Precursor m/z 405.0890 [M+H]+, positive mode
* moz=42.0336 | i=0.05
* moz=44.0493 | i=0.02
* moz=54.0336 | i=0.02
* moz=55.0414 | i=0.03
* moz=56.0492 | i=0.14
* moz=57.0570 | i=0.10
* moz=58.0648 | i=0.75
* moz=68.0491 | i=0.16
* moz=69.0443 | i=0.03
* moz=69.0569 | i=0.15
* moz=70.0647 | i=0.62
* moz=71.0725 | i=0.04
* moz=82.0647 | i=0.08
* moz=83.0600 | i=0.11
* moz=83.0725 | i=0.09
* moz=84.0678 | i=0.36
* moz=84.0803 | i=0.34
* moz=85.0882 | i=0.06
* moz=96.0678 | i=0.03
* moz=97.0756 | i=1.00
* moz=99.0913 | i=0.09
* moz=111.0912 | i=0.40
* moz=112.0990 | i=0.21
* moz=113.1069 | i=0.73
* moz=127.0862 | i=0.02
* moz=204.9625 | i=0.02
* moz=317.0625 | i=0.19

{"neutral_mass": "404.0824", "candidate_formulas": "C12H23Cl2F4N2O2P (+1.7 ppm), C14H20N4O6S2 (-1.7 ppm), C25H12F4O (-1.7 ppm), C19H17ClF4O3 (+3.7 ppm), C12H12ClF3N10O (-4.7 ppm); 119 CHNOPSFCl formulas within 5 ppm", "formula": "C14H20N4O6S2", "fragments": "113.1069 C6H13N2+; 112.0990 C6H12N2+; 111.0912 C6H11N2+; 97.0756 C5H9N2+; 84.0803 C5H10N+; 84.0678 C4H8N2+; 70.0647 C4H8N+; 58.0648 C3H8N+", "smiles": "COC(=O)c1csc(S(=O)(=O)N2CCN(C(C)C(=O)NC(N)=O)CC2)c1", "instrument": "Orbitrap ID-X", "collision_energy": "60% (normalized)"}
